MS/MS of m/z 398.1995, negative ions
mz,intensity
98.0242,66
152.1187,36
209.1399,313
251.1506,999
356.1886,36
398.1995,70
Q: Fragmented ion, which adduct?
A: [M-H]-
Q: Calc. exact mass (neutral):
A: 399.2071
Q: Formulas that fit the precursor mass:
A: C14H34N5O4PS (-0.3 ppm), C21H26FN5O2 (-0.7 ppm), C20H33NO5S (-2.9 ppm); 31 CHNOPSFCl formulas within 5 ppm
Q: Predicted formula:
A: C21H26FN5O2
Q: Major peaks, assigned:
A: 356.1886 C19H23FN5O-; 251.1506 C12H19N4O2-; 209.1399 C10H17N4O-; 152.1187 C8H14N3-; 98.0242 C4H4NO2-
Q: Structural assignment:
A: CC(=O)NC(Cc1c[nH]c2cc(F)ccc12)C(=O)Nc1cc(CC(C)(C)C)[nH]n1
Q: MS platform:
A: Orbitrap ID-X
Q: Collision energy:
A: NCE 30
